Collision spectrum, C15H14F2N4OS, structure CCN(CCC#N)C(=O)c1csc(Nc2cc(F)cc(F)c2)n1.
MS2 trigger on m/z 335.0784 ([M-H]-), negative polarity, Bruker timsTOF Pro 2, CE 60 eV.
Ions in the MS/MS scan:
81.9754,2% [C3NS-]  113.0140,26%  128.0312,17% [C6H4F2N-]  129.9749,10%  133.0209,3%  149.9819,11%  153.0272,100%  157.0206,2%  169.9881,14%  177.0275,12%
